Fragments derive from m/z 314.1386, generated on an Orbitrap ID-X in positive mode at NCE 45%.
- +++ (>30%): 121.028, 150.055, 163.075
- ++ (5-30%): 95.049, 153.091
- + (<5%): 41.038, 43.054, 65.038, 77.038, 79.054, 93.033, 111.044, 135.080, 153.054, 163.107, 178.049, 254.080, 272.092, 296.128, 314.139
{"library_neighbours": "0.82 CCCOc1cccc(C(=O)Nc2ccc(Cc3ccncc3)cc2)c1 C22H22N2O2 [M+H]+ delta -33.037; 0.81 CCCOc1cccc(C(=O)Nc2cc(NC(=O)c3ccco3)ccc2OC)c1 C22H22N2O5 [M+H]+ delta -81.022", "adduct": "[M+H]+", "candidate_formulas": "C18H19NO4 (-0.3 ppm), C8H17F2N7O4 (+1.0 ppm), C11H25ClN3O3P (-2.8 ppm), C13H19F4NO3 (+3.9 ppm), C19H20FNS (+4.1 ppm); 20 CHNOPSFCl formulas within 5 ppm", "formula": "C18H19NO4", "smiles": "CCCOc1cccc(C(=O)Nc2ccc3c(c2)OCCO3)c1"}
